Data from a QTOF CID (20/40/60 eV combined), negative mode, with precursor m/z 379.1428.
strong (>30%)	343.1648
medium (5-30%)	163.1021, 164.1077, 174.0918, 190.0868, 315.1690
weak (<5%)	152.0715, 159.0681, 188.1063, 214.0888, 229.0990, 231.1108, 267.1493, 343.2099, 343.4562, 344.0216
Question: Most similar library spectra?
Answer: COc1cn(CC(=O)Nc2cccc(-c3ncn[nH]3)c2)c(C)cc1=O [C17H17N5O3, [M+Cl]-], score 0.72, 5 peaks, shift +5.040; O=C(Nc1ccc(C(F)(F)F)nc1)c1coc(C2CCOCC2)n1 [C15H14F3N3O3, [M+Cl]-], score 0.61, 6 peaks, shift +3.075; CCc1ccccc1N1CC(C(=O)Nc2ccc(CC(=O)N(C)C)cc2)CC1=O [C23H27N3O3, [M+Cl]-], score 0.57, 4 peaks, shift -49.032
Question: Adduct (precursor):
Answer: [M+Cl]-
Question: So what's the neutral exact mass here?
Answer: 344.1736
Question: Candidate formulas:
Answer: C19H24N2O4 (-0.6 ppm), C13H30Cl2N4O2 (-3.4 ppm), C15H20N8O2 (+7.2 ppm), C14H30FO6P (-8.7 ppm), C12H24ClF3N6 (+9.0 ppm); 53 CHNOPSFCl formulas within 10 ppm
Question: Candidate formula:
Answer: C19H24N2O4
Question: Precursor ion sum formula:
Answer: C19H24ClN2O4-
Question: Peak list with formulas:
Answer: 343.1648 C19H23N2O4-; 315.1690 C18H23N2O3-; 190.0868 C11H12NO2-; 174.0918 C11H12NO-; 164.1077 C10H14NO-
Question: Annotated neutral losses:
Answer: ClH (hydrogen chloride) to 343.1648
Question: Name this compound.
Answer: N-(3-tert-butyl-2-hydroxyphenyl)-2-(oxan-4-yl)-1,3-oxazole-4-carboxamide
Question: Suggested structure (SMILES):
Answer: CC(C)(C)c1cccc(NC(=O)c2coc(C3CCOCC3)n2)c1O
